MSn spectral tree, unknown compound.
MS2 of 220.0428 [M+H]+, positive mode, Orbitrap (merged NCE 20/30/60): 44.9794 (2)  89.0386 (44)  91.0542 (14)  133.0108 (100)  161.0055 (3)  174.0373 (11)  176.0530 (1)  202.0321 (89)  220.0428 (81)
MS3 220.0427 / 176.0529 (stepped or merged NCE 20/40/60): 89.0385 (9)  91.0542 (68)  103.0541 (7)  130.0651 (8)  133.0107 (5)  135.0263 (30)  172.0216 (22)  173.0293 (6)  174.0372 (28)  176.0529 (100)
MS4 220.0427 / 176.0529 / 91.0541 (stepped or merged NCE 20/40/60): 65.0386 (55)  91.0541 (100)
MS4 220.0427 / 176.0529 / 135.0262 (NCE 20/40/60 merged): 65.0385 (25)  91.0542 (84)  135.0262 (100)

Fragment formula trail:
C11H10NO2S+, minus CO2 gives C10H10NS+, minus C2H3N gives C8H7S+
Formula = C11H9NO2S
Smiles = O=C(O)c1sc(C)nc1-c1ccccc1
Name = 2-methyl-4-phenyl-1,3-thiazole-5-carboxylic Acid
